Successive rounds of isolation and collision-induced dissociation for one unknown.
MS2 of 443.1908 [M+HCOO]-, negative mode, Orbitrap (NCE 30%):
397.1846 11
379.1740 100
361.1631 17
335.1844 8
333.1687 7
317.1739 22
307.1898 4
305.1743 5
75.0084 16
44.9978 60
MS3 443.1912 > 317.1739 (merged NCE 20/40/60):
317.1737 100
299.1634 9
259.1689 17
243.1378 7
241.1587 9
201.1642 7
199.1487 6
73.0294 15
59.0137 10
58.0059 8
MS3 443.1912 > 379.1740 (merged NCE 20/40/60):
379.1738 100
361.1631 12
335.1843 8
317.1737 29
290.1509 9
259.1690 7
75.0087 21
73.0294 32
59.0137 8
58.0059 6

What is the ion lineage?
C21H31O10- -(C2H6O6)-> C19H25O4-
C21H31O10- -(CH4O3)-> C20H27O7-
Formula: C20H30O8
Class: Prenol lipids / Terpene lactones
Smiles: CC1=C2CC3OC(=O)C(O)C4(O)C(C)C(O)C(O)C(C2(C)C(O)C(O)C1)C34C
